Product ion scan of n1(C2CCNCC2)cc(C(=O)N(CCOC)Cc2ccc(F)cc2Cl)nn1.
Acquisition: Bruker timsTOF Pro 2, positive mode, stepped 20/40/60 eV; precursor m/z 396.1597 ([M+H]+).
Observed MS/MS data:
Big peaks (over 30%): 143.007; 313.087; 396.161 | Mid-size peaks (5 to 30%): 82.066; 84.081; 281.086; 353.131
